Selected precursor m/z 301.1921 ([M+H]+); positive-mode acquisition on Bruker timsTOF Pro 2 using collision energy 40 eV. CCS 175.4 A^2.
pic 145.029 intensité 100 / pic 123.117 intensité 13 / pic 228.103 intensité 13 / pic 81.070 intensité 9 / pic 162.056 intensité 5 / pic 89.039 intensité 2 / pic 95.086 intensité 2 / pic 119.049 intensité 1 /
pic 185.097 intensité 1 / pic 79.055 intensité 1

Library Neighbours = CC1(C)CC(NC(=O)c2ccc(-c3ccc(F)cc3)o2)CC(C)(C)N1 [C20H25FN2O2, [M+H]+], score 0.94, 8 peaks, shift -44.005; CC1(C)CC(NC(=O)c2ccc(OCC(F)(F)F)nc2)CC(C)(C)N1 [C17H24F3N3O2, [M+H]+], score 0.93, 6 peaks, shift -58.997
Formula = C18H24N2O2
Precursor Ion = C18H25N2O2+
Smiles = CC1(C)CC(NC(=O)c2cc3ccccc3o2)CC(C)(C)N1
